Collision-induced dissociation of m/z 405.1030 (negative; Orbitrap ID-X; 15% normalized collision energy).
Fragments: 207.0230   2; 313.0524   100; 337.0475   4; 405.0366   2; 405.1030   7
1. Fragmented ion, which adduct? [M-H]-
2. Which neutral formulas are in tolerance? C21H18N4O3S (+0.8 ppm), C11H16F2N10O3S (+1.8 ppm), C17H22F3N2O2PS (+2.7 ppm); 100 CHNOPSFCl formulas within 5 ppm
3. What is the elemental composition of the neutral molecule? C21H18N4O3S
4. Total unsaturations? 15
5. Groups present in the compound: aniline nitrogen, sulfonamide, benzene ring, pyridine, pyrazole
6. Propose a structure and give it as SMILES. O=S(=O)(Nc1ccc(OCc2ccncc2)cc1)c1cnn(-c2ccccc2)c1
